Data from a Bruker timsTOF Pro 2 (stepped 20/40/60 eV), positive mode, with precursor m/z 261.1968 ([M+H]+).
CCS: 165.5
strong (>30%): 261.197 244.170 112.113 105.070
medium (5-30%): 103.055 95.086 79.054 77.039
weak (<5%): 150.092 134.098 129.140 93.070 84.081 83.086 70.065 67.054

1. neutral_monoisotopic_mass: 260.1889
2. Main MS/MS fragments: 244.170 C16H22NO+, 129.140 C7H17N2+, 112.113 C7H14N+, 105.070 C8H9+, 103.055 C8H7+, 95.086 C7H11+, 79.054 C6H7+, 77.039 C6H5+
3. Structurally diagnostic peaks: 84.081 = tetrahydropyridinium (piperidine type), 77.039 = phenyl
4. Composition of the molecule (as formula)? C16H24N2O
5. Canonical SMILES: Cc1cccc(CC(=O)NCC2NCCCC2C)c1
